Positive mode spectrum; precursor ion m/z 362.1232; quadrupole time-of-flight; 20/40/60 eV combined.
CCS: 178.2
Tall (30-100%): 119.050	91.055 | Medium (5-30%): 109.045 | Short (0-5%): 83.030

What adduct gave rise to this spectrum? [M+H]+. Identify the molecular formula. C19H20FNO3S. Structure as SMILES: Cc1ccccc1C(=O)N(Cc1ccccc1F)C1CCS(=O)(=O)C1. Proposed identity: N-(1,1-dioxo-1lambda6-thiolan-3-yl)-N-[(2-fluorophenyl)methyl]-2-methylbenzamide.
